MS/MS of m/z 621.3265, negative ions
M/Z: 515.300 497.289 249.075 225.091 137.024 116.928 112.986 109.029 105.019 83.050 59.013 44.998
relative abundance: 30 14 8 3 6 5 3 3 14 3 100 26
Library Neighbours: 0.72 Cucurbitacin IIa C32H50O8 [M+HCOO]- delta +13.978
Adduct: [M+HCOO]-
Formula: C32H48O9
Fragments: 515.300 C30H43O7-; 497.289 C30H41O6-; 249.075 C13H13O5-; 59.013 C2H3O2-; 44.998 CHO2-
Rdbe: 9
Np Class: Terpenoids; Steroids
Smiles: C(C)(=O)OC1CC2(O)C3CCC4CC(OC5CC(OC)C(O)C(C)O5)CCC4(C)C3CCC2(C)C1C1=CC(=O)OC1
Main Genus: Nerium
Instrument: Orbitrap ID-X
Collision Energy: NCE 15/20/60 merged
